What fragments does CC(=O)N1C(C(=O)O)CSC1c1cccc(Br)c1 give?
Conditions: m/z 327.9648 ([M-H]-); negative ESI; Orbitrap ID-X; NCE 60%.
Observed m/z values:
big peaks (30-100%): 84.0446 / 57.0339
mid-size peaks (5-30%): 41.0027
